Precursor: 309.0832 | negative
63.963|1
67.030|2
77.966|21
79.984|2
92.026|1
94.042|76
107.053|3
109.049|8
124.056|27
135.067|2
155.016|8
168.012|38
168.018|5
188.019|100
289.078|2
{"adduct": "[M-H]-", "neutral_mass": "310.0900", "candidate_formulas": "C13H12F6N2 (0.0 ppm), C7H14F4N4O5 (+1.4 ppm), C13H15FN4O2S (+1.6 ppm), C15H18O5S (+9.6 ppm); 57 CHNOPSFCl formulas within 10 ppm", "formula": "C13H15FN4O2S", "groups": "sulfonamide; benzene ring; pyrimidine; aryl fluoride", "smiles": "Cc1ccc(F)c(S(=O)(=O)NCCNc2ncccn2)c1", "instrument": "Bruker timsTOF Pro 2", "collision_energy": "40 eV", "ccs": "172.7"}
